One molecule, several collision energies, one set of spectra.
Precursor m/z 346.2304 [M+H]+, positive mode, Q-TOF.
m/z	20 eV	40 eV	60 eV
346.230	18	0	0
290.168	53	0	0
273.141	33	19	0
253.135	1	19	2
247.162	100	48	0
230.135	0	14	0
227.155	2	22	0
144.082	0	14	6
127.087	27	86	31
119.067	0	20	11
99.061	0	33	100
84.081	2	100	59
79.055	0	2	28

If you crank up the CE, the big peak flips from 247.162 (C12H21F2N2O+) to 99.061 (C6H8F+).
FORMULA: C17H29F2N3O2
SMILES: CC(C)(C)NC(=O)N1CCC(NC(=O)C2CCC(F)(F)CC2)CC1
